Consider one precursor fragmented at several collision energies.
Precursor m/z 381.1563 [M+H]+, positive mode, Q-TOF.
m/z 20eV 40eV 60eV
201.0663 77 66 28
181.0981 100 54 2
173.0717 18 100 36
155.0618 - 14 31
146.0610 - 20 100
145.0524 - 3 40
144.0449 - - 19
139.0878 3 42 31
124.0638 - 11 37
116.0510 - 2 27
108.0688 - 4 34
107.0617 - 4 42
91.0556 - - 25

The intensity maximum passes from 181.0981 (C9H13N2O2+) at low energy to 146.0610 (C9H8NO+) at high energy.
Question: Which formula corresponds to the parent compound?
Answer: C20H20N4O4
Question: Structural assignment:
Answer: COc1ccc(NC(C)=O)cc1NC(=O)Cc1nn(C)c(=O)c2ccccc12
